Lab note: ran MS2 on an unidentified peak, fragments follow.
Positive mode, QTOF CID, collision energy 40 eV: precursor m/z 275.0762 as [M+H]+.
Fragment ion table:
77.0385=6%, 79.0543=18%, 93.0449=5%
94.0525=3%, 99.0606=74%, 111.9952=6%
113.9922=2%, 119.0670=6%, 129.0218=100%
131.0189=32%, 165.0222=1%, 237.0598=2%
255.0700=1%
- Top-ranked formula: C12H13ClF2N2O
- Which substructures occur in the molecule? amide; pyridine; aryl chloride
- Structure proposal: O=C(Nc1ncccc1Cl)C1CCC(F)(F)CC1
